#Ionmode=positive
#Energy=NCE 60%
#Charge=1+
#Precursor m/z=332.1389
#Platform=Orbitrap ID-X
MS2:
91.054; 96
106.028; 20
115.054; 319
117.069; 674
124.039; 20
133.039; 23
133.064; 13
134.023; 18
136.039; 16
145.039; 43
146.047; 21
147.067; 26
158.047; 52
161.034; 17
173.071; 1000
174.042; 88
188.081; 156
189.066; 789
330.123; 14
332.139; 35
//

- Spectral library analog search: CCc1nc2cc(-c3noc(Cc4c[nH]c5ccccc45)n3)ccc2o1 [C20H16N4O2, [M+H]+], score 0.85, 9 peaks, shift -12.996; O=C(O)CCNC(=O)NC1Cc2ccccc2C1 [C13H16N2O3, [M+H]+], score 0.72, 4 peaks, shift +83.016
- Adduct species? [M+H]+
- Neutral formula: C20H17N3O2
- Report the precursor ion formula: C20H18N3O2+
- Determine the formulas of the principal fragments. 173.071 C10H9N2O+, 117.069 C9H9+, 115.054 C9H7+
- Inferred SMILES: CCc1nc2cc(-c3noc(C4(c5ccccc5)CC4)n3)ccc2o1
- What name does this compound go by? 2-ethyl-5-[5-(1-phenylcyclopropyl)-1,2,4-oxadiazol-3-yl]-1,3-benzoxazole
